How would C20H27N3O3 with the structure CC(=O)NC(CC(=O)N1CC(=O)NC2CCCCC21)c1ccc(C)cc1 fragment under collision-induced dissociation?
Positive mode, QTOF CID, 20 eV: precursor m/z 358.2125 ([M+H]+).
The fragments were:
   mass/charge      Rel. Int.
       181.098          100.0
       204.103           67.1
       162.092           58.9
       153.103           45.8
       299.176           27.1
       358.213           20.3
       145.066           18.3
       120.081            7.4
       101.036            3.8
       155.119            3.8
        81.071            2.4
Collision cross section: 261.8
